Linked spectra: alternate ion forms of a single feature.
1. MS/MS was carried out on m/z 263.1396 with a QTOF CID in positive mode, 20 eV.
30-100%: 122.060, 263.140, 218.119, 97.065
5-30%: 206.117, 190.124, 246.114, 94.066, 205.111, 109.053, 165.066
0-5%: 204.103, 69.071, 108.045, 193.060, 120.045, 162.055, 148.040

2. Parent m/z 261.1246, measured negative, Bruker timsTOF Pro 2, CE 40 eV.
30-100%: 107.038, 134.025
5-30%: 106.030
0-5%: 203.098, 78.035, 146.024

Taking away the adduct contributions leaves 262.1323 from 263.1396 as [M+H]+; 262.1319 from 261.1246 as [M-H]-.
Formula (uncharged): C14H18N2O3. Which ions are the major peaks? from the [M-H]- precursor, 134.025 C7H4NO2-; 107.038 C6H5NO-; 106.030 C6H4NO-. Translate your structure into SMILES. CC1(C)CC1C(=O)Nc1ccc(OCC(N)=O)cc1.
